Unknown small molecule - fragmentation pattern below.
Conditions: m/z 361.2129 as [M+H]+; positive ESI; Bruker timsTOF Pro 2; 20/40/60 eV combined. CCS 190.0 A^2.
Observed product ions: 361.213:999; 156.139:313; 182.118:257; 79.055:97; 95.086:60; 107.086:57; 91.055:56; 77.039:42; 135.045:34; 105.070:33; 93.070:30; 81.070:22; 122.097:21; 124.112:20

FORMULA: C20H28N2O4
SMILES: COCC1(C2CCC2)CN(C(=O)NCCC2COc3ccccc3O2)C1
